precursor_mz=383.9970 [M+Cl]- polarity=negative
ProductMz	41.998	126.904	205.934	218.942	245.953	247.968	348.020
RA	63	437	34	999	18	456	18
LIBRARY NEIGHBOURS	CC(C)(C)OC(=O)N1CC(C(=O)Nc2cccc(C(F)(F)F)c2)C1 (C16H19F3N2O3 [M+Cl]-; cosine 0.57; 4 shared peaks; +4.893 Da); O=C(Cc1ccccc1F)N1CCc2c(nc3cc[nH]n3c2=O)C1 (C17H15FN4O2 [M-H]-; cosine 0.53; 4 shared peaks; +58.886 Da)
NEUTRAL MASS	349.0287
FORMULA	C11H16IN3O2
FRAGMENTS	247.968 C6H7IN3-; 218.942 C5H4IN2-; 205.934 C4H3IN2-; 126.904 I-; 41.998 CNO-
DIAGNOSTIC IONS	126.904 = iodide, 41.998 = cyanate
GROUPS	carbamate, imidazole
SMILES	CC(C)(C)OC(=O)N1CCc2nc(I)[nH]c2C1
INSTRUMENT	Orbitrap ID-X
COLLISION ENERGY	NCE 60
